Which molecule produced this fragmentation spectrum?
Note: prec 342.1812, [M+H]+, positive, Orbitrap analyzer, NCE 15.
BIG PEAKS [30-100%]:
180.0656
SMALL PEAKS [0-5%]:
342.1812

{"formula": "C19H23N3O3", "smiles": "Cc1c(OCC(=O)N2CCN(c3ccccc3)CC2)c(=O)ccn1C", "name": "1,2-dimethyl-3-(2-oxo-2-(4-phenylpiperazin-1-yl)ethoxy)pyridin-4(1H)-one"}
